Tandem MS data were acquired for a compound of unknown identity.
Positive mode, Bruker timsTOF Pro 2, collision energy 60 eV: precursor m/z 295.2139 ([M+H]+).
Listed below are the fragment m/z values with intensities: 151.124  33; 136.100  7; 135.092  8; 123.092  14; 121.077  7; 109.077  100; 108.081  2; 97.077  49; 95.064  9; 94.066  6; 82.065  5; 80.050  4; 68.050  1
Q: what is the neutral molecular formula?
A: C15H26N4O2
Q: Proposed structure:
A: CN(CCN1CCOC1=O)Cc1cn(C)nc1C(C)(C)C
